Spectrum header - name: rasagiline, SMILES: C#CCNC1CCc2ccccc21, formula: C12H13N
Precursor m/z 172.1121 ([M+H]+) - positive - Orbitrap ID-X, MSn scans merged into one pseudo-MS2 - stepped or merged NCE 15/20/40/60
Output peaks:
117.0698 / 100 "C9H9+", 115.0541 / 75 "C9H7+", 91.0541 / 44 "C7H7+", 89.0385 / 18 "C7H5+", 65.0385 / 13 "C5H5+", 63.0228 / 11 "C5H3+", 56.0494 / 11 "C3H6N+"
